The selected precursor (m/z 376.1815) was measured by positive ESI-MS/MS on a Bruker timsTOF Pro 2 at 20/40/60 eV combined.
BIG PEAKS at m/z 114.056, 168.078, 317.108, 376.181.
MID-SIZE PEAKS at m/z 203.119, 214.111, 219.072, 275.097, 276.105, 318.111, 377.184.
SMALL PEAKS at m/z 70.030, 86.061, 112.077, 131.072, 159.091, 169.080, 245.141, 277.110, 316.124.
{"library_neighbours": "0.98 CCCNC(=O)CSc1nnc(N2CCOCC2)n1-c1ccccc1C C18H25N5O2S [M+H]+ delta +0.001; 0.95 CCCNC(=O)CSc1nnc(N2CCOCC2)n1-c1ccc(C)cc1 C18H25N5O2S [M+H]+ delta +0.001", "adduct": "[M+H]+", "neutral_mass": "375.1729", "formula": "C18H25N5O2S", "precursor_ion": "C18H26N5O2S+", "fragments": "317.108 C15H17N4O2S+, 219.072 C10H11N4S+, 214.111 C8H16N5S+", "smiles": "Cc1ccccc1-n1c(SCC(=O)NC(C)C)nnc1N1CCOCC1", "name": "2-{[4-(2-methylphenyl)-5-(morpholin-4-yl)-4H-1,2,4-triazol-3-yl]sulfanyl}-N-(propan-2-yl)acetamide"}
